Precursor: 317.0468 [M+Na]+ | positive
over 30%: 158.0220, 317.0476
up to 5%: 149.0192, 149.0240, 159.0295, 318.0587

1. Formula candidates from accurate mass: C14H12ClFN2O2 (+1.5 ppm), C6H10F4N4O5 (-3.9 ppm), C12H17ClFO3P (-4.1 ppm), C13H17Cl2FO2 (-4.7 ppm); 62 CHNOPSFCl formulas within 10 ppm
2. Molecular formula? C14H12ClFN2O2
3. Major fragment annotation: 158.0220 C7H5NNaO2+
4. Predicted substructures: amide; benzene ring; pyridine; aryl fluoride; aryl chloride
5. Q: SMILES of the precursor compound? Cc1ccc(C(=O)N(C)c2ccc(F)c(Cl)c2)c(=O)[nH]1
6. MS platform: Bruker timsTOF Pro 2
7. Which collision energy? 20/40/60 eV combined
8. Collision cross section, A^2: 172.5
